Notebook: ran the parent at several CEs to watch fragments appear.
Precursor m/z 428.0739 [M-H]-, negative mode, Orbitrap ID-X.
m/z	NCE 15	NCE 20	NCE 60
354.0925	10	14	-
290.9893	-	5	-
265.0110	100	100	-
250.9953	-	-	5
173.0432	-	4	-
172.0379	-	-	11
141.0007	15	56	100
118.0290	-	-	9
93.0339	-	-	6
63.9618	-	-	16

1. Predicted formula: C20H19N3O4S2
2. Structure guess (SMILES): CCOc1ccc(NC(=O)CSc2ccc(S(=O)(=O)c3ccccc3)nn2)cc1
3. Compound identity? 2-{[6-(BENZENESULFONYL)PYRIDAZIN-3-YL]SULFANYL}-N-(4-ETHOXYPHENYL)ACETAMIDE
